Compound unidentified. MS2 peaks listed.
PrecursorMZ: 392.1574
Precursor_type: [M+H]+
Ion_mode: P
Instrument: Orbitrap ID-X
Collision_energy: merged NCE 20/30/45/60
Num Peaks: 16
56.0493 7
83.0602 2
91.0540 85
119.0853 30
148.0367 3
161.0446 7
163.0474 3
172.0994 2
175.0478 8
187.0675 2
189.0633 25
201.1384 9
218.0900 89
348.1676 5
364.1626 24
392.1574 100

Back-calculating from [M+H]+, 392.1574 - 1.0073 yields a neutral mass of 391.1501 Da.
Elemental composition C20H20F3N3O2 (-1.6 ppm, RDBE 11), picked from 56 formulas within 5 ppm.
Fragment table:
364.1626 C19H21F3N3O+, loss of carbon monoxide (CO)
218.0900 C9H11F3N3+, loss of C11H10O2
201.1384 C13H17N2+, loss of C7H4F3NO2
189.0633 C8H8F3N2+, loss of C12H13NO2
175.0478 C7H6F3N2+, loss of C13H15NO2
119.0853 C9H11+, loss of C11H10F3N3O2
91.0540 C7H7+, loss of C13H14F3N3O2; benzyl/tropylium
The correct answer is 4-(2-Phenylbutanoyl)-1-[2-(trifluoromethyl)pyridin-4-yl]piperazin-2-one, C20H20F3N3O2, SMILES CCC(C(=O)N1CCN(c2ccnc(C(F)(F)F)c2)C(=O)C1)c1ccccc1.
